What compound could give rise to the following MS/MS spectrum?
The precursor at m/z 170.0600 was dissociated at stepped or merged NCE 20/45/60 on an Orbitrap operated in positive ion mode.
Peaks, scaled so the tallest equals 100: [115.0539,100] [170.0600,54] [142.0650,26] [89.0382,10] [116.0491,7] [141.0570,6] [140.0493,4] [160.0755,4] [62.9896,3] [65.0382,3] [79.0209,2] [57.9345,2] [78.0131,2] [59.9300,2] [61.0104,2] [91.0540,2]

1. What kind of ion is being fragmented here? [M+H-H2O]+
2. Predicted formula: C11H9NO2
3. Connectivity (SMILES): Cc1ccc2cccc(C(=O)O)c2n1
